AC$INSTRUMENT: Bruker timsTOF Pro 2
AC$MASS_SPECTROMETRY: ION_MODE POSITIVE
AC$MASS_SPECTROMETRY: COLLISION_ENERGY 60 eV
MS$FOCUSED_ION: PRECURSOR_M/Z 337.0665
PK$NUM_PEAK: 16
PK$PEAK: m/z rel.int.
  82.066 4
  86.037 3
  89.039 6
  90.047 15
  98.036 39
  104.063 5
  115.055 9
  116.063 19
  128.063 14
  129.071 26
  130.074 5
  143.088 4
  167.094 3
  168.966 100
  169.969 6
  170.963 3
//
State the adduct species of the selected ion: [M+H]+
Monoisotopic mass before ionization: 336.0586
Elemental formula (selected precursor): C14H18BrN4O+
MolecularFormula: C14H17BrN4O
Groups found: tertiary amine; benzene ring; pyrrolidine; aryl bromide
Assigned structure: O=c1nc(CN2CCCC2Cc2ccc(Br)cc2)[nH][nH]1
Title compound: 5-({2-[(4-bromophenyl)methyl]pyrrolidin-1-yl}methyl)-2,3-dihydro-1H-1,2,4-triazol-3-one
